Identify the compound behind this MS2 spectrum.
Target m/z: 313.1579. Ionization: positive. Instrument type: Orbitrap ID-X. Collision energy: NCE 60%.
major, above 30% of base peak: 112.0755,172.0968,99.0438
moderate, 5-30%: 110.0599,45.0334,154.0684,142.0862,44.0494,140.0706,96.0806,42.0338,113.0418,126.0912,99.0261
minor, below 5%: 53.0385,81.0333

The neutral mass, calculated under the [M+H]+ assumption, is 313.1579 - 1.0073 = 312.1506 Da.
Of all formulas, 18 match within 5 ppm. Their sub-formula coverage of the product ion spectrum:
C15H24N2O3S -0.4 ppm, 100%
C9H25N6O2PS +2.9 ppm, 76%
C12H22F2N2O5 +3.0 ppm, 81%
C12H25FN2O4S -4.1 ppm, 84%
C8H21FN8O2S +4.5 ppm, 76%
The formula C15H24N2O3S best accounts for the observed fragments, at -0.4 ppm and RDBE 5.
Product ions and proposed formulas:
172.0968 C8H14NO3+, loss of C7H11NS
112.0755 C6H10NO+, loss of C9H15NO2S
110.0599 C6H8NO+, loss of C9H17NO2S
99.0438 C5H7O2+, loss of C10H18N2OS
45.0334 C2H5O+, loss of C13H20N2O2S
Hence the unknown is COC1(C(=O)O)CCN(Cc2nc(C(C)(C)C)cs2)CC1, corresponding to C15H24N2O3S.
